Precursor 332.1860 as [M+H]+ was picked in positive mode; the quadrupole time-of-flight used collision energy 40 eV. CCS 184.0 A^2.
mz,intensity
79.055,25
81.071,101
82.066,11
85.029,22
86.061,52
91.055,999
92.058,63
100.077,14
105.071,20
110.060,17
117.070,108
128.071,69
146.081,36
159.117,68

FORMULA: C19H25NO4
SMILES: O=C(O)CC1CN(C(=O)C2CCC(c3ccccc3)CC2)CCO1
NAME: 2-[4-(4-phenylcyclohexanecarbonyl)morpholin-2-yl]acetic acid
